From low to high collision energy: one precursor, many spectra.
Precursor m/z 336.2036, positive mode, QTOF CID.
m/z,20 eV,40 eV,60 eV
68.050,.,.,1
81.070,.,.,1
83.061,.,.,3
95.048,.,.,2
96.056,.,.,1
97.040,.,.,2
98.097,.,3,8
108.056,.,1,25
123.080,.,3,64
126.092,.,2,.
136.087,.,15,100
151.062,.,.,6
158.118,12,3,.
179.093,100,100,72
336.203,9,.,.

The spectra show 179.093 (C8H11N4O+) as the strongest signal at low energy, with 136.087 (C7H10N3+) taking its place at high energy.
Question: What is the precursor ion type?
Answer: [M+H]+
Question: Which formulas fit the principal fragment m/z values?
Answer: 179.093 C8H11N4O+, 158.118 C8H16NO2+, 136.087 C7H10N3+, 123.080 C8H11O+, 108.056 C5H6N3+
Question: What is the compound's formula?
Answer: C16H25N5O3
Question: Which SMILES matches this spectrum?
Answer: C1Cc2nnc(CCNC(=O)N3CC(C)C(C)(C(=O)OC)C3)n2C1
